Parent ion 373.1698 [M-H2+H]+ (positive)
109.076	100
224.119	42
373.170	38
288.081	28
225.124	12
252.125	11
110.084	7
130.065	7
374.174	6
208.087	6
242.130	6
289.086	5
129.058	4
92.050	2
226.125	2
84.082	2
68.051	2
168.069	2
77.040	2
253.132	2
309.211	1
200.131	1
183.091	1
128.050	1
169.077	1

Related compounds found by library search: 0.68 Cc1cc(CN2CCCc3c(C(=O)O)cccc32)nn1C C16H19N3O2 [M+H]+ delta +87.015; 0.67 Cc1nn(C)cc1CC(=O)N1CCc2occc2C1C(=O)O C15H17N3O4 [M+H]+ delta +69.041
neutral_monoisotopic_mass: 374.1776
Candidate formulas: C19H26N4O2S (+1.4 ppm), C11H31ClN8S2 (-5.3 ppm), C16H22N8O3 (-8.9 ppm); 78 CHNOPSFCl formulas within 10 ppm
Neutral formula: C19H26N4O2S
Which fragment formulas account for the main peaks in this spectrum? 288.081 C14H14N3O2S+; 224.119 C14H14N3+; 130.065 C9H8N+; 110.084 C6H10N2+; 109.076 C6H9N2+
Predicted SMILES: Cc1cc(CN2CCc3cc(S(=O)(=O)N4CCCCC4)ccc32)n(C)n1
Any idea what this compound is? 1-[(1,3-dimethyl-1H-pyrazol-5-yl)methyl]-5-(piperidine-1-sulfonyl)-2,3-dihydro-1H-indole
Instrument: Bruker timsTOF Pro 2
Energy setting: 20/40/60 eV combined
CCS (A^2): 200.6
